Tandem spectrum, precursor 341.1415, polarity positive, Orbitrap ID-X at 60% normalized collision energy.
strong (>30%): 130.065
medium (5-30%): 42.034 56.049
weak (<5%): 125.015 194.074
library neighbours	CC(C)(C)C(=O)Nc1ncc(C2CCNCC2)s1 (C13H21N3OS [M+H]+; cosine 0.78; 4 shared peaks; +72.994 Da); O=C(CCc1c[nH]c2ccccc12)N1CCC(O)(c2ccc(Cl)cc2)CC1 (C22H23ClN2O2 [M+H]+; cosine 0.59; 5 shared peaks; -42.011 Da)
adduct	[M+H]+
formula	C20H21ClN2O
fragments	130.065 C9H8N+, 56.049 C3H6N+, 42.034 C2H4N+
diagnostic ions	130.065 = indolylmethyl (quinolinium); 125.015 = chlorobenzyl
smiles	OC1(c2ccc(Cl)cc2)CCN(Cc2c[nH]c3ccccc23)CC1
